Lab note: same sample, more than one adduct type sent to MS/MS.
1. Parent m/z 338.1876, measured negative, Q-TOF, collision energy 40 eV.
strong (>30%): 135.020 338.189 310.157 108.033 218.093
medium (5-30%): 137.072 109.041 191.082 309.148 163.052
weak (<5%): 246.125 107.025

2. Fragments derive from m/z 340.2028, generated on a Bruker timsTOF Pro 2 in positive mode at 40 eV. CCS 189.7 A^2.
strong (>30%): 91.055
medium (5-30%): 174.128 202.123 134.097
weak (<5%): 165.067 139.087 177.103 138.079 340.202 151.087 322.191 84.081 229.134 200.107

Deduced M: 339.1949 from 338.1876 as [M-H]-; 339.1955 from 340.2028 as [M+H]+.
- What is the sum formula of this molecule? C20H25N3O2
- Which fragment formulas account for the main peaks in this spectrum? from the [M-H]- precursor, 310.157 C18H20N3O2-, 218.093 C11H12N3O2-, 137.072 C7H9N2O-, 135.020 C6H3N2O2-, 108.033 C5H4N2O-
- Structure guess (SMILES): c1ccccc1CN1CCCC(C(=O)Nc2ccc(=O)n(CC)c2)C1
- Structure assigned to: 1-benzyl-N-(1-ethyl-6-oxo-1,6-dihydropyridin-3-yl)piperidine-3-carboxamide
